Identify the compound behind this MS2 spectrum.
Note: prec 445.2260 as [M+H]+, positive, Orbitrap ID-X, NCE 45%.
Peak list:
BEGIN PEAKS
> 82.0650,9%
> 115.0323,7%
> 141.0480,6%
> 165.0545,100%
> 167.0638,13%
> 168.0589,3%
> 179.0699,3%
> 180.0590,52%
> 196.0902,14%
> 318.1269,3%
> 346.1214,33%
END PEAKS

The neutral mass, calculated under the [M+H]+ assumption, is 445.2260 - 1.0073 = 444.2187 Da.
69 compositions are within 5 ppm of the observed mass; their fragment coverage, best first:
C18H33ClN8OS +0.2 ppm, 100%
C21H34FN2O5P -0.5 ppm, 100%
C23H32N4O3S -1.8 ppm, 100%
Peak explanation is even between C23H32N4O3S and C18H33ClN8OS. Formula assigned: C23H32N4O3S (-1.8 ppm, RDBE 10).
My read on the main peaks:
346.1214 C17H20N3O3S+, loss of C6H13N
196.0902 C9H14N3S+, loss of C14H19NO3
180.0590 C8H10N3S+, loss of C15H23NO3
167.0638 C8H11N2S+, loss of C15H22N2O3
165.0545 C9H9O3+, loss of C14H24N4S
141.0480 C6H9N2S+, loss of C17H24N2O3
82.0650 C5H8N+, loss of C18H25N3O3S
Conclusion: 1-(2,4-DIMETHOXYBENZOYL)-4-{4-[(4-METHYLPIPERIDIN-1-YL)METHYL]-1,3-THIAZOL-2-YL}PIPERAZINE, C23H32N4O3S, N1(c2nc(CN3CCC(C)CC3)cs2)CCN(C(=O)c2ccc(OC)cc2OC)CC1.
